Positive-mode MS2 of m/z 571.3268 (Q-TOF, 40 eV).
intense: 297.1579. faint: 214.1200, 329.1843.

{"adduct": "[2M+Na]+", "formula": "C16H22N2O2", "name": "3-cyclopropyl-1-(oxolan-3-yl)-1-(2-phenylethyl)urea", "smiles": "O=C(NC1CC1)N(CCc1ccccc1)C1CCOC1"}
